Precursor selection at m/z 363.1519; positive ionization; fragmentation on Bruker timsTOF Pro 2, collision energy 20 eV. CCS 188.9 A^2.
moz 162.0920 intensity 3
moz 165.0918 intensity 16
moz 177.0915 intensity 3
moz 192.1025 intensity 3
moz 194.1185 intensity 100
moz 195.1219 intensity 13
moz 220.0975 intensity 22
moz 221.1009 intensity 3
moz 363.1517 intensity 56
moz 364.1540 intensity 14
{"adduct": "[M+H]+", "neutral_mass": "362.1442", "formula": "C19H20F2N2O3", "precursor_ion": "C19H21F2N2O3+", "fragments": "220.0975 C12H14NO3+; 177.0915 C11H13O2+", "rdbe": "10", "groups": "methoxy; urea; benzene ring; aryl fluoride", "smiles": "COc1cc2c(cc1OC)CN(C(=O)NCc1cc(F)ccc1F)CC2"}
